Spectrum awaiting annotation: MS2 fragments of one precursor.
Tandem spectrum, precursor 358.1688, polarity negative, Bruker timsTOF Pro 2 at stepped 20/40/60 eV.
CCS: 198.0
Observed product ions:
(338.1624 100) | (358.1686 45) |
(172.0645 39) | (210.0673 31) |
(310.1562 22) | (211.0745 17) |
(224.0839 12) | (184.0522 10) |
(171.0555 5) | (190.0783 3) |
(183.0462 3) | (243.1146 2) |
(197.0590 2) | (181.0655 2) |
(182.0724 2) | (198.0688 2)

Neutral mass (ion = [M-H]-): 358.1688 + 1.0073 = 359.1761 Da.
10 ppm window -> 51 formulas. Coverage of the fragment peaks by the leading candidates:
C18H22FN5O2 +0.9 ppm, 100%
C13H23ClFN9 +3.3 ppm, 92%
C16H21F4N5 +7.7 ppm, 97%
The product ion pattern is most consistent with C18H22FN5O2 (mass error +0.9 ppm, RDBE 10).
Fragments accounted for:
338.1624 C18H20N5O2-, loss of hydrogen fluoride (FH)
211.0745 C14H11O2-, loss of C4H10FN5
What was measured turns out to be O=C(CCC1CCCOC1)Nc1cc(-n2nnnc2C2CC2)ccc1F, i.e. C18H22FN5O2.
